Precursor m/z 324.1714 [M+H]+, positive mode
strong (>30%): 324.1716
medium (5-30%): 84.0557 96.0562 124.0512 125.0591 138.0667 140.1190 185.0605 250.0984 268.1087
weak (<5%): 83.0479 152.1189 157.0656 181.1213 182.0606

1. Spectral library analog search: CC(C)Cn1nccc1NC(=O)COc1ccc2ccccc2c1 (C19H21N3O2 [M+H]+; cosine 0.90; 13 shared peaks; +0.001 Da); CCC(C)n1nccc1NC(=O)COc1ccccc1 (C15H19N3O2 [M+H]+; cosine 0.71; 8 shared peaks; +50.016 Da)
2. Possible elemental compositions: C10H23FN7O2P (+2.0 ppm), C19H21N3O2 (+2.3 ppm), C11H26ClN7S (-5.5 ppm); 28 CHNOPSFCl formulas within 10 ppm
3. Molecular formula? C19H21N3O2
4. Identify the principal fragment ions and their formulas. 268.1087 C15H14N3O2+; 250.0984 C15H12N3O+; 84.0557 C3H6N3+
5. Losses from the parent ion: C4H8 (butene) to 268.1087
6. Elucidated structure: CC(C)Cn1nccc1NC(=O)COc1cccc2ccccc12
7. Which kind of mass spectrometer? Bruker timsTOF Pro 2
8. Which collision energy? 20 eV
9. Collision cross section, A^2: 172.9
